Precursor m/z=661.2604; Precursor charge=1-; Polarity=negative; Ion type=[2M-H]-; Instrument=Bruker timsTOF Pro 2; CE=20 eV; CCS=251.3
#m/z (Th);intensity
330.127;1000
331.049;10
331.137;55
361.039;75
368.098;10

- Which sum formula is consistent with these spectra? C17H18FN3O3
